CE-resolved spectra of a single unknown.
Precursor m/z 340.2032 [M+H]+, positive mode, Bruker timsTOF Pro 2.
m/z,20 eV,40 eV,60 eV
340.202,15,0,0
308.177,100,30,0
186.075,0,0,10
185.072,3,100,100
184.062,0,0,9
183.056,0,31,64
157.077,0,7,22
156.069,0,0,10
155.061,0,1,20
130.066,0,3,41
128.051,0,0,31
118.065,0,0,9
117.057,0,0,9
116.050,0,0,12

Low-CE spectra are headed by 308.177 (C19H22N3O+); high-CE spectra are headed by 185.072 (C11H9N2O+).
Q: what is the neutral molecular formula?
C20H25N3O2
In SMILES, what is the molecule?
COCc1c(C(=O)N2CCCC3CCCC32)cnn1-c1ccccc1
